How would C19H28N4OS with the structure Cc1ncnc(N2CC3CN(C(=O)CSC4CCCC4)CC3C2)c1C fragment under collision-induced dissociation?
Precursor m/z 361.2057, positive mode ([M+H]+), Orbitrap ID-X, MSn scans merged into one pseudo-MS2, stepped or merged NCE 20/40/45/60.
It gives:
42.0339 <5%>
44.0495 <8%>
66.0338 <3%>
67.0542 <7%>
69.0699 <4%>
96.0808 <4%>
109.0760 <30%>
111.0917 <4%>
123.0790 <2%>
124.0870 <4%>
136.0870 <9%>
150.1027 <3%>
174.1029 <6%>
176.1184 <4%>
217.1450 <18%>
219.1606 <70%>
293.1433 <13%>
361.2058 <100%>
